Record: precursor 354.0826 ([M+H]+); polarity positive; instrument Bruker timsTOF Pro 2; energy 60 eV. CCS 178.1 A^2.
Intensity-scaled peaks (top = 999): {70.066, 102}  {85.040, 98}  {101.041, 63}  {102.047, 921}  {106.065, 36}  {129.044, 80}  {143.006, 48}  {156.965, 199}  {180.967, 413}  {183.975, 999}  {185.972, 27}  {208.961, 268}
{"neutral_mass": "353.0739", "precursor_ion": "C15H21BrN3O2+", "fragments": "208.961 C9H6BrO+; 183.975 C7H7BrN+; 180.967 C8H6Br+; 156.965 C6H6Br+; 70.066 C4H8N+", "diagnostic_ions": "70.066 = pyrrolinium (proline/pyrrolidine immonium)", "formula": "C15H20BrN3O2", "rdbe": "7", "groups": "amide; primary amine; benzene ring; pyrrolidine; aryl bromide", "smiles": "CC(=O)NC(CC(=O)N1CCC(N)C1)c1ccc(Br)cc1"}
